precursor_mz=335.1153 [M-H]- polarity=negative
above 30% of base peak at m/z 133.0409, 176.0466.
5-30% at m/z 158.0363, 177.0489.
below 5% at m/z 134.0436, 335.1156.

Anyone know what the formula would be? C18H16N4O3
Assign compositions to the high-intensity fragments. 176.0466 C8H6N3O2-; 158.0363 C8H4N3O-; 133.0409 C7H5N2O-
functional_groups: amide, lactam, benzene ring, imidazole
Resolved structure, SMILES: O=C(NC1CC(=O)N(c2ccccc2)C1)c1ccc2[nH]c(=O)[nH]c2c1
MS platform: Bruker timsTOF Pro 2
Energy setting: 40 eV
CCS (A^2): 192.3
